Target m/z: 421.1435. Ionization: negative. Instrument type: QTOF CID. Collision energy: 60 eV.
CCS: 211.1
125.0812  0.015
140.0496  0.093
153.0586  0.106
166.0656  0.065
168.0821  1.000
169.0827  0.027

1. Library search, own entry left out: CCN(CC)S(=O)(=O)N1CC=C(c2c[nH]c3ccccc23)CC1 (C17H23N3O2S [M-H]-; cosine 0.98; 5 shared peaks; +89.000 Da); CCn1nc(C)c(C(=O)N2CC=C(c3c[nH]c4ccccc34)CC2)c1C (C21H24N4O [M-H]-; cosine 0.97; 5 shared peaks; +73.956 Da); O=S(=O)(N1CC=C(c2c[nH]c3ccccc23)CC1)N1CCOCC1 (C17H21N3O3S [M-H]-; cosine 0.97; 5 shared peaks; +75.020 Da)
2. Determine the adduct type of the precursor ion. [M-H]-
3. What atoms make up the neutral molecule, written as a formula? C23H23ClN4O2
4. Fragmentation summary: 168.0821 C12H10N-, 166.0656 C12H8N-, 153.0586 C11H7N-, 140.0496 C10H6N-
5. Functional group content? amide, urea, benzene ring, indole, aryl chloride
6. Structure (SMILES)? NC(=O)NC(CC(=O)N1CC=C(c2c[nH]c3ccccc23)CC1)c1ccccc1Cl
